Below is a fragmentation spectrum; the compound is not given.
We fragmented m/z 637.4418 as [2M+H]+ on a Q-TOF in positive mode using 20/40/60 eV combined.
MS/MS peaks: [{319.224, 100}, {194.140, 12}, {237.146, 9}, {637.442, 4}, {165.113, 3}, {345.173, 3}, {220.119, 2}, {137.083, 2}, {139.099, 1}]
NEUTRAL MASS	318.2168
FORMULA	C16H26N6O
RDBE	7
GROUPS	tertiary amine, urea
SMILES	Cc1nnc2n1CCN(C1CN(C(=O)NC3CCCCC3)C1)C2
NAME	N-cyclohexyl-3-{3-methyl-5H,6H,7H,8H-[1,2,4]triazolo[4,3-a]pyrazin-7-yl}azetidine-1-carboxamide
